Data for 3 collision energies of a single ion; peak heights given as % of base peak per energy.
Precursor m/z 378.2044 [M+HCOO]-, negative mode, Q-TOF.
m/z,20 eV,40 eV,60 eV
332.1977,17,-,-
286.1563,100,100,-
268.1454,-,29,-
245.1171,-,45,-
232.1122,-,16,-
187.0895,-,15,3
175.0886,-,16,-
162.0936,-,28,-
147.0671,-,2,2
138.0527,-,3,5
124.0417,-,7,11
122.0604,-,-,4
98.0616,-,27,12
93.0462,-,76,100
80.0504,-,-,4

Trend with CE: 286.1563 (C16H20N3O2-) dominant early, 93.0462 (C5H5N2-) dominant late.
1. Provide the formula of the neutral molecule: C18H27N3O3
2. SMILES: CCOC1CC(O)(CNC(=O)C2CN(c3ccccn3)CC2C)C1
3. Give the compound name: (3S,4S)-N-[(3-ethoxy-1-hydroxycyclobutyl)methyl]-4-methyl-1-(pyridin-2-yl)pyrrolidine-3-carboxamide
